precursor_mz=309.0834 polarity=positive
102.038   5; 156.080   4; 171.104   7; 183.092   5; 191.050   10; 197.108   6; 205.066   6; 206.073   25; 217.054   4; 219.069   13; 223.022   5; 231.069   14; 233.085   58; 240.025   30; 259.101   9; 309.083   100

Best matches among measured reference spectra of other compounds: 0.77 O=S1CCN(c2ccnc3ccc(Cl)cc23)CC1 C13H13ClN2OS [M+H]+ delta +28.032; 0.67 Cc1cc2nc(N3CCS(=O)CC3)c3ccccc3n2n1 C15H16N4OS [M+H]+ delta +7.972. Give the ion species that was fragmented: [M+H]+. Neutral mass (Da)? 308.0750. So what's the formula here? C15H17ClN2OS. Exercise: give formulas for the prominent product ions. 259.101 C15H16ClN2+, 233.085 C13H14ClN2+, 231.069 C13H12ClN2+, 219.069 C12H12ClN2+, 197.108 C13H13N2+. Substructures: benzene ring; pyridine; aryl chloride. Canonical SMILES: Cc1cc(N2CCS(=O)CC2)c2cc(Cl)cc(C)c2n1. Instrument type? Bruker timsTOF Pro 2. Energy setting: 20/40/60 eV combined. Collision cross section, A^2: 170.1.
